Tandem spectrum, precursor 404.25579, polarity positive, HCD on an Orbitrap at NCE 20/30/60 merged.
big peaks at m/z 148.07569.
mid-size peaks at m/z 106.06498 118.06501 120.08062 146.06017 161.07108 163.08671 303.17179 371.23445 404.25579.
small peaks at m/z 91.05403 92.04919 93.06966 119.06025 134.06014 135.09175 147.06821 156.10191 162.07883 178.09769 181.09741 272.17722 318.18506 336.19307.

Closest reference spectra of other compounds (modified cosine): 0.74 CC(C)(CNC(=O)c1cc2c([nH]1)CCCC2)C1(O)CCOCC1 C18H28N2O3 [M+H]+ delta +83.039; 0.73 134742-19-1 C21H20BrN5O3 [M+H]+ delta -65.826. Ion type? [M+H]+. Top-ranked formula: C22H33N3O4. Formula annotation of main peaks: 163.08671 C9H11N2O+; 148.07569 C9H10NO+; 118.06501 C8H8N+. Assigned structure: C1CCCC(C(NCc2ccc(CCC(=O)NO)nc2)C(=O)OC2CCCC2)C1. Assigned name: HDAC-IN-3.
